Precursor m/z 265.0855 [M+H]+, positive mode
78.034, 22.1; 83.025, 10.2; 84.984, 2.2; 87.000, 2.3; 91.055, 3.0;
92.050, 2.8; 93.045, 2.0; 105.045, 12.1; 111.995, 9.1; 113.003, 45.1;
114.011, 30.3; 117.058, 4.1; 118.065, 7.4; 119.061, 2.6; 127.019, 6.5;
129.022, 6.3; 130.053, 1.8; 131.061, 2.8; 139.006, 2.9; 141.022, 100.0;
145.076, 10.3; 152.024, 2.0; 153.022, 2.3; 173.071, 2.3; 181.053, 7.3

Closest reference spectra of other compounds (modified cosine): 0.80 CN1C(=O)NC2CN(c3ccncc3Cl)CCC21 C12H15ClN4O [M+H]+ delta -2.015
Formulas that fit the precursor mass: C15H14F2S (-0.8 ppm), C12H13ClN4O (+1.6 ppm), C12H21ClS2 (+3.4 ppm), C11H17ClO5 (+6.7 ppm); 29 CHNOPSFCl formulas within 10 ppm
Q: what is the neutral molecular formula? C12H13ClN4O
Functional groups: pyridine, pyrrolidine, aryl chloride
Any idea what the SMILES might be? Cc1noc(C2CCN(c3ccncc3Cl)C2)n1
Instrument: Bruker timsTOF Pro 2
Which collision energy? 60 eV
Collision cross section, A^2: 160.1
